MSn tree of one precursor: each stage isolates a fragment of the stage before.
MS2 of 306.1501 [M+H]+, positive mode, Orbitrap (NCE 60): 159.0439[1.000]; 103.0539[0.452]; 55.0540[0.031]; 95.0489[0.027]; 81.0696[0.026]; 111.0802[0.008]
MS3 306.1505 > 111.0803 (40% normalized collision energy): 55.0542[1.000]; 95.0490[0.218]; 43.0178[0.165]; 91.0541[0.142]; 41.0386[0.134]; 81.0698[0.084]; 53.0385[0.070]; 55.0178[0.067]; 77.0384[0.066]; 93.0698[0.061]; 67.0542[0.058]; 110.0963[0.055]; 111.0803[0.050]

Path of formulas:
C17H21FNO3+ -(C10H10FNO2)-> C7H11O+
formula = C17H20FNO3
smiles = Cc1cccc2oc(C(=O)NCC3(CF)CCOCC3)cc12
